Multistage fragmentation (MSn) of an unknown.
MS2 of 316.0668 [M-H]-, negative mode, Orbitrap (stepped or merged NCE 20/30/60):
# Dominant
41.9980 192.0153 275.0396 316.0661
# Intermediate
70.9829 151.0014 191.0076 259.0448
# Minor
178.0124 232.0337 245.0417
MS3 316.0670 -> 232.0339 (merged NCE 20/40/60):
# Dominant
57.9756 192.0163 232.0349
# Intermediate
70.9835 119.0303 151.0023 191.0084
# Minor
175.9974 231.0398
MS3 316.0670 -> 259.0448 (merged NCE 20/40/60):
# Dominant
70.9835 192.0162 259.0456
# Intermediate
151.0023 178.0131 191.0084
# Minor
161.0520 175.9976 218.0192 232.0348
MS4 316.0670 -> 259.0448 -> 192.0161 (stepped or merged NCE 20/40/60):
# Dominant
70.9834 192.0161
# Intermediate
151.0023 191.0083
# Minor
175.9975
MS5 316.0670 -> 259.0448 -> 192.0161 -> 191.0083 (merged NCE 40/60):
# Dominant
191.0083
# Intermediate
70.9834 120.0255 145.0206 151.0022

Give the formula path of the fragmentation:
C14H11FN5OS- -(C3H4N2O)-> C11H7FN3S-
C14H11FN5OS- -(C2H3NO)-> C12H8FN4S- -(C3H3N2)-> C9H5FN2S- -(H)-> C9H4FN2S-
FORMULA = C14H12FN5OS
SMILES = CC(=NNc1nc(-c2ccc(F)cc2)cs1)c1nonc1C
